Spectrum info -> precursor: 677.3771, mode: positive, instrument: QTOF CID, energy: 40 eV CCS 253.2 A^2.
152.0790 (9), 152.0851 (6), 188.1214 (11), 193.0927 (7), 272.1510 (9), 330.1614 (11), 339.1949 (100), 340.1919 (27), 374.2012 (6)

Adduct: [2M+H]+
Neutral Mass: 338.1855
Formula: C18H22N6O
Fragments: 339.1949 C18H23N6O+
Name: 1-[3-(1H-imidazol-1-yl)propyl]-3-[1-methyl-3-(2-methylphenyl)-1H-pyrazol-5-yl]urea
Smiles: Cn1nc(-c2ccccc2C)cc1NC(=O)NCCCn1ccnc1
